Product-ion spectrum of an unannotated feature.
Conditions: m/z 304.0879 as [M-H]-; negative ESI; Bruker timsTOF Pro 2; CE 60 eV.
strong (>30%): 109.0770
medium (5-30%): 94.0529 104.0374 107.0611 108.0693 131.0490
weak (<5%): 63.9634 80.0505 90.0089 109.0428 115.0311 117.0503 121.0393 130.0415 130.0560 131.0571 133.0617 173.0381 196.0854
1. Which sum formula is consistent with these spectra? C13H15N5O2S
2. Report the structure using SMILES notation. Cc1nn(C)c(C)c1S(=O)(=O)Nc1cccc2[nH]ncc12
3. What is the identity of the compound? N-(1H-indazol-4-yl)-1,3,5-trimethyl-1H-pyrazole-4-sulfonamide
